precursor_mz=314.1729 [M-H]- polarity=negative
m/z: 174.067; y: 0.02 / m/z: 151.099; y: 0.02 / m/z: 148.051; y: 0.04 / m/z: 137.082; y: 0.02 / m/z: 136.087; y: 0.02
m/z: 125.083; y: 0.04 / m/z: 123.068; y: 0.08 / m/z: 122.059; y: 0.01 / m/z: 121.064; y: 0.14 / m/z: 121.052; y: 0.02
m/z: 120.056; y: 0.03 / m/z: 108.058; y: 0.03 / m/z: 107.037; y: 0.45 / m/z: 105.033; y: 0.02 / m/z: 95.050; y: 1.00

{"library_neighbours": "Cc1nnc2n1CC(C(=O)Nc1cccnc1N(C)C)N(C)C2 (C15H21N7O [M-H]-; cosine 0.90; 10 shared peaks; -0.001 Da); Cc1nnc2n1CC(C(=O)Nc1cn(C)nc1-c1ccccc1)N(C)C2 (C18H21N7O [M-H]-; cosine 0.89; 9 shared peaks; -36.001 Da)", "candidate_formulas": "C11H26FN3O6 (-1.2 ppm), C15H21N7O (-1.8 ppm), C17H24F3NO (-2.6 ppm), C9H26ClN7O3 (+5.1 ppm); 19 CHNOPSFCl formulas within 10 ppm", "formula": "C15H21N7O", "fragments": "125.083 C5H9N4-, 123.068 C5H7N4-, 107.037 C4H3N4-", "groups": "amide, tertiary amine, pyridine", "smiles": "Cc1nnc2n1CC(C(=O)Nc1ccc(N(C)C)nc1)N(C)C2", "name": "N-[6-(dimethylamino)pyridin-3-yl]-3,7-dimethyl-5H,6H,7H,8H-[1,2,4]triazolo[4,3-a]pyrazine-6-carboxamide", "instrument": "Bruker timsTOF Pro 2", "collision_energy": "60 eV", "ccs": "183.4"}
